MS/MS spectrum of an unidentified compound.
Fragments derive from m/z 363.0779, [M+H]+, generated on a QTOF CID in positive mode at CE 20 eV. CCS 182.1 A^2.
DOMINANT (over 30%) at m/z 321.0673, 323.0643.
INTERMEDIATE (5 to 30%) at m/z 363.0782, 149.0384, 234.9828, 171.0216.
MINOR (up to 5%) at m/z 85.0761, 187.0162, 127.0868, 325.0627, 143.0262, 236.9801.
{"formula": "C14H19ClN2O5S", "smiles": "COc1cc(S(=O)(=O)N2CCN(C(C)=O)CC2)c(OC)cc1Cl"}
